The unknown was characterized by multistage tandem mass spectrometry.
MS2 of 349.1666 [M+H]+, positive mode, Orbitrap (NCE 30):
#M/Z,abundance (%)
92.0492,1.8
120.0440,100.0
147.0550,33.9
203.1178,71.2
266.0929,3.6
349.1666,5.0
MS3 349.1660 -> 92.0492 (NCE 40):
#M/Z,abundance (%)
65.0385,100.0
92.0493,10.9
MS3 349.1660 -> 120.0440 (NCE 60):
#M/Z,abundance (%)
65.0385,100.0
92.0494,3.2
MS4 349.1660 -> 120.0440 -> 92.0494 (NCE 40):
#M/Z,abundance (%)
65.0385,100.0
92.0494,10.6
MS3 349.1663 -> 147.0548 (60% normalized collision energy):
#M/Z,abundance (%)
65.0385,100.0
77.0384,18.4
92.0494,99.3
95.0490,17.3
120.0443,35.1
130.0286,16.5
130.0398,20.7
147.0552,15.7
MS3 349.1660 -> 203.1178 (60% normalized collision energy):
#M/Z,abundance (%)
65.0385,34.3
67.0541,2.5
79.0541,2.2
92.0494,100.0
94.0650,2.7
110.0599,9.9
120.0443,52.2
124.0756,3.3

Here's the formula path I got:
C20H21N4O2+ -(C14H15N3O2)-> C6H6N+
C20H21N4O2+ -(C13H15N3O)-> C7H6NO+ -(CO)-> C6H6N+
C20H21N4O2+ -(C12H14N2O)-> C8H7N2O+
C20H21N4O2+ -(C8H6N2O)-> C12H15N2O+
Question: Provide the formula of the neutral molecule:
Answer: C20H20N4O2
Question: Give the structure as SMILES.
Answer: Cc1ccncc1C(=O)N1CCC(n2cnc3ccccc3c2=O)CC1
